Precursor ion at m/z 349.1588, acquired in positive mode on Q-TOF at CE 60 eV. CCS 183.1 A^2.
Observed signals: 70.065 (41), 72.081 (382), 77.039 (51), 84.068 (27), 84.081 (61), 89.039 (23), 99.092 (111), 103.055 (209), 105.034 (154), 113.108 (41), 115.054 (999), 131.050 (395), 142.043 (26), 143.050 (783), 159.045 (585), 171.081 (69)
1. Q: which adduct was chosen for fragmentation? [M+H]+
2. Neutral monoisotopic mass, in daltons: 348.1508
3. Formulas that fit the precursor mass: C13H27F2O6P (+0.6 ppm), C18H24N2O3S (+2.2 ppm), C19H17FN6 (+4.7 ppm), C11H18F6N6 (+5.2 ppm); 67 CHNOPSFCl formulas within 10 ppm
4. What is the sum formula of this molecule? C18H24N2O3S
5. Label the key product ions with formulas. 143.050 C10H7O+, 115.054 C9H7+, 72.081 C4H10N+
6. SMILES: CCOc1ccc(S(=O)(=O)N2CCN(CC)CC2)c2ccccc12
